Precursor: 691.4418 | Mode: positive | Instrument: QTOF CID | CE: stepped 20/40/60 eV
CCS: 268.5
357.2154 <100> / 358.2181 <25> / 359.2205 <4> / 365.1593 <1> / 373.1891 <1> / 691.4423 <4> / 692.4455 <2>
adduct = [2M+Na]+
formula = C19H30N2O3
